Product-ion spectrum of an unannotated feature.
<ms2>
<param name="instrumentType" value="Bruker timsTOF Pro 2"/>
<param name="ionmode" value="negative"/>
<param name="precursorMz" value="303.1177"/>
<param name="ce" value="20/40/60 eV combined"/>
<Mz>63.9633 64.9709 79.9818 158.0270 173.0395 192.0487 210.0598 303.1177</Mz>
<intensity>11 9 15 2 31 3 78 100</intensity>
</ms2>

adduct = [M-H]-
formula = C16H20N2O2S
smiles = N#CC1CCC(S(=O)(=O)NC2CCCc3ccccc32)C1
